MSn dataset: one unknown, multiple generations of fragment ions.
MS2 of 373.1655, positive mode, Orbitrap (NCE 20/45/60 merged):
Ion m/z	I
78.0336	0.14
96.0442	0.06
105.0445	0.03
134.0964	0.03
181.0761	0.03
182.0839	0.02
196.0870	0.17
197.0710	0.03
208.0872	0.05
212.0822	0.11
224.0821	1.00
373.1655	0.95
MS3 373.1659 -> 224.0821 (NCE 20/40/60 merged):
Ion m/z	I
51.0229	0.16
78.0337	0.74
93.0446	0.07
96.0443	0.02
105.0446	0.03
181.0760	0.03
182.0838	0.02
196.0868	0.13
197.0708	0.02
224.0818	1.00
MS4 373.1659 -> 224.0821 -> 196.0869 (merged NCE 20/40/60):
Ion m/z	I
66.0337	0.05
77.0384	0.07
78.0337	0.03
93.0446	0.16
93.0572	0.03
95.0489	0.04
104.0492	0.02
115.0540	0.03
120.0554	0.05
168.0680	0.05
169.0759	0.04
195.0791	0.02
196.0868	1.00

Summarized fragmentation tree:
C22H21N4O2+ -(C9H11NO)-> C13H10N3O+ -(CO)-> C12H10N3+
ADDUCT	[M+H]+
FORMULA	C22H20N4O2
SMILES	Cc1cccc(NC(=O)Cn2c(=O)n(-c3ccccc3)c3ncccc32)c1C
